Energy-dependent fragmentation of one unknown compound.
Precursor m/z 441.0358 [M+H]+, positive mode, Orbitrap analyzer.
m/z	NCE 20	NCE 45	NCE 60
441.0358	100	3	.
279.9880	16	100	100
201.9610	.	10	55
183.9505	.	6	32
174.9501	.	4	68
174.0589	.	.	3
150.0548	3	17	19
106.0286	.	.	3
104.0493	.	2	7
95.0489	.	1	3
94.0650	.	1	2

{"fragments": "150.0548 C8H8NO2+", "formula": "C20H14BrFN4O2", "smiles": "Fc1ccc(-c2nc3cnc(Br)cn3c2Nc2ccc3c(c2)OCCO3)cc1"}
